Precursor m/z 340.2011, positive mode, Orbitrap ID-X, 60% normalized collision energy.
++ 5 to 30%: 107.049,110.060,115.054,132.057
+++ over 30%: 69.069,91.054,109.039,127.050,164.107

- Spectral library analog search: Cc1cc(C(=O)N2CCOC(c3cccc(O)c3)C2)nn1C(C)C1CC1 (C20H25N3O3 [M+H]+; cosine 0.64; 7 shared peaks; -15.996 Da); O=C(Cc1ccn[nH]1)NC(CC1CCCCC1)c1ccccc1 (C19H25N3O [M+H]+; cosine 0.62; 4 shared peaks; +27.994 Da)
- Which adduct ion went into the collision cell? [M+H]+
- Anyone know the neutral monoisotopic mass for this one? 339.1947
- Possible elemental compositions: C10H23F2N9O2 (-1.3 ppm), C13H22FN9O (+2.0 ppm), C20H25N3O2 (-2.5 ppm), C14H30ClN3O4 (+3.9 ppm), C13H25N9S (-4.5 ppm); 14 CHNOPSFCl formulas within 5 ppm
- Assigned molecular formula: C20H25N3O2
- Rings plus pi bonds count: 10
- SMILES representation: COc1ccc(C2(NC(=O)c3cc(C)n(C(C)C4CC4)n3)CC2)cc1
